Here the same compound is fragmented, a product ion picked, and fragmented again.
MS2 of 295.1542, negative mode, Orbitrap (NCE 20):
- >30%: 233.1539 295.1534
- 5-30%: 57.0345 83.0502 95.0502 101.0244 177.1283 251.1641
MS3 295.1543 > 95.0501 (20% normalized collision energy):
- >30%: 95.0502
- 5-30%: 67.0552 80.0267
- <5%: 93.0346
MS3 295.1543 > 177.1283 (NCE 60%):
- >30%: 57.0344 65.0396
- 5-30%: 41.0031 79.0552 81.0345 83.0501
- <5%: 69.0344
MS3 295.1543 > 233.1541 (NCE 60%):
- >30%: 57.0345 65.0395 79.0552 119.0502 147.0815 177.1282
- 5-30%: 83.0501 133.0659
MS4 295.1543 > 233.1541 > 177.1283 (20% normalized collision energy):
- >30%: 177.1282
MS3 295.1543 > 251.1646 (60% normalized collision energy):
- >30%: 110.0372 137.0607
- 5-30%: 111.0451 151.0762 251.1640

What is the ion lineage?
C16H23O5- -(C10H16O4)-> C6H7O-
C16H23O5- -(C4H6O4)-> C12H17O-
C16H23O5- -(CH2O3)-> C15H21O2- -(C3H4O)-> C12H17O-
C16H23O5- -(CO2)-> C15H23O3-
{"adduct": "[M-H]-", "formula": "C16H24O5", "smiles": "CC(=O)CCCC=CC1CC(O)CC1C(O)C=CC(=O)O"}
